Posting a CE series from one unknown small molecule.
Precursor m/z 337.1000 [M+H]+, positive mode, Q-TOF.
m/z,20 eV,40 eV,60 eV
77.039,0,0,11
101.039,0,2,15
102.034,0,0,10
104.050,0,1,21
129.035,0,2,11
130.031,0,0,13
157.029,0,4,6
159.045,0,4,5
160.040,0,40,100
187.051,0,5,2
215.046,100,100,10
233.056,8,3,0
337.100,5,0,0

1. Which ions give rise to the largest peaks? 77.039 C6H5+
2. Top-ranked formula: C16H14F2N2O4
3. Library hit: (3,3-difluorocyclobutyl)methyl 3-(1,3-dioxaindan-5-yl)-1H-pyrazole-5-carboxylate
4. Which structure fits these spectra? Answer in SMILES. c1c(-c2cc(C(=O)OCC3CC(F)(F)C3)[nH]n2)ccc2c1OCO2
